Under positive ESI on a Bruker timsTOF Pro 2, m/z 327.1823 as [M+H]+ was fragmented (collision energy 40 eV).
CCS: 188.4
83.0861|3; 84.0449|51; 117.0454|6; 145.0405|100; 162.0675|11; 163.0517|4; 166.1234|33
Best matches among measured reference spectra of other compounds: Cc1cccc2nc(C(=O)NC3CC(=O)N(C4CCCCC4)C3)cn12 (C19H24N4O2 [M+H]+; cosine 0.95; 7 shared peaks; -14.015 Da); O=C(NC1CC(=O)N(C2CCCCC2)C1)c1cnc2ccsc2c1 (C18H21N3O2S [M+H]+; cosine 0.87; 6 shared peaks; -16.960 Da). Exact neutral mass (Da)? 326.1743. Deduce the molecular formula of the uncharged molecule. C18H22N4O2. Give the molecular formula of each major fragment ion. 166.1234 C10H16NO+, 162.0675 C8H8N3O+, 145.0405 C8H5N2O+, 117.0454 C7H5N2+, 84.0449 C4H6NO+, 83.0861 C6H11+. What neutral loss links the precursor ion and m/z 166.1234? C8H7N3O. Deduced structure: O=C(NC1CC(=O)N(C2CCCCC2)C1)c1cn2ccccc2n1.
